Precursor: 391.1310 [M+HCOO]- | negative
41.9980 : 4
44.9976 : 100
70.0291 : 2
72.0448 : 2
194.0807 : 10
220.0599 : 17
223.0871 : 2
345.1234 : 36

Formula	C18H19FN2O4
Fragments	44.9976 CHO2-; 41.9980 CNO-
Smiles	CC(O)(CNC(=O)NCc1ccc(F)cc1)c1ccc2c(c1)OCO2
Instrument	Orbitrap ID-X
Collision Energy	20% (normalized)
